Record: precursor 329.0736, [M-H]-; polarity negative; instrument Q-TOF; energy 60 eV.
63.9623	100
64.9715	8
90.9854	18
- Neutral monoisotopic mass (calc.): 330.0805
- Composition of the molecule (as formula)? C14H19ClN2O3S
- Can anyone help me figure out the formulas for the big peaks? 90.9854 C2H3O2S-, 64.9715 HO2S-, 63.9623 O2S-
- 2D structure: O=C(CN1CCCS(=O)(=O)CC1)NCc1ccc(Cl)cc1
